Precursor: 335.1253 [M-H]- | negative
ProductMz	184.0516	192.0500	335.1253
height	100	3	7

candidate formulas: C15H26FO3PS (+0.4 ppm), C17H16N6O2 (-2.7 ppm), C9H23ClF2N6OS (+4.5 ppm), C16H23ClF2O3 (+6.5 ppm); 64 CHNOPSFCl formulas within 10 ppm
formula: C17H16N6O2
smiles: O=c1nc(C2CCN(c3ncnc4c3oc3ccccc34)CC2)[nH][nH]1
instrument: Bruker timsTOF Pro 2
collision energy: 40 eV
ccs: 212.6
